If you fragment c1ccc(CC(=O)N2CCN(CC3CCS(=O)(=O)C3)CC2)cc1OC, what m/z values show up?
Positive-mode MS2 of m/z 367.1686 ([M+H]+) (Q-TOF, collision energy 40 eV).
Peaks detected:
84.069 | 2 (C4H8N2+)
91.055 | 7 (C7H7+)
112.113 | 3 (C7H14N+)
121.065 | 85 (C8H9O+)
133.032 | 23 (C5H9O2S+)
176.074 | 10 (C7H14NO2S+)
217.101 | 2
218.117 | 2 (C13H16NO2+)
219.117 | 100
324.126 | 2 (C16H22NO4S+)
CCS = 187.3
